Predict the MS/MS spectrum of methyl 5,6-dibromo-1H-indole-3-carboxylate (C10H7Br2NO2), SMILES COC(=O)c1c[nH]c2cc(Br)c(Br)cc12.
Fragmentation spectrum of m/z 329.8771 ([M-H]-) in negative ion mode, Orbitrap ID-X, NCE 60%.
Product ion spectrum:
[(78.918, 1000) [Br-]  (270.864, 252) [C8H3Br2N-]  (297.851, 26) [C9H2Br2NO-]  (329.878, 33) [C10H6Br2NO2-]]
